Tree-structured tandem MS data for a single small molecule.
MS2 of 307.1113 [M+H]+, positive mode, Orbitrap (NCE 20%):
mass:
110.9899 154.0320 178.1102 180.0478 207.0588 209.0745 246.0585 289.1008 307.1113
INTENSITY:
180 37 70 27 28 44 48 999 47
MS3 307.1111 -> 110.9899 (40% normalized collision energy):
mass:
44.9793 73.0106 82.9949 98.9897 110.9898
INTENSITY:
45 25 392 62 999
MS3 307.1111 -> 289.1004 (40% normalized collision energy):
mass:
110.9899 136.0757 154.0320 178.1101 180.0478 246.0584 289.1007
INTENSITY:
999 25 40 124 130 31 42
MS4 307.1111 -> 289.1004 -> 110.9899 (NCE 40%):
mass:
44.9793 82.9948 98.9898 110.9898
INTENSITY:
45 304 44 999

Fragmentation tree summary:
C15H19N2O3S+ -(C10H16N2O2)-> C5H3OS+
C15H19N2O3S+ -(H2O)-> C15H17N2O2S+ -(C10H14N2O)-> C5H3OS+
{"formula": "C15H18N2O3S", "smiles": "O=C(c1cccs1)N1CCN(CC(O)c2ccco2)CC1"}
